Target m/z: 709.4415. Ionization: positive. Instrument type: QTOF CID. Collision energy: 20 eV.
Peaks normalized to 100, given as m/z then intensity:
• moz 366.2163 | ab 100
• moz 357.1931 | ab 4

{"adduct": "[2M+Na]+", "formula": "C20H29N3O2", "precursor_ion": "C40H58N6NaO4+", "fragments": "366.2163 C20H29N3NaO2+"}
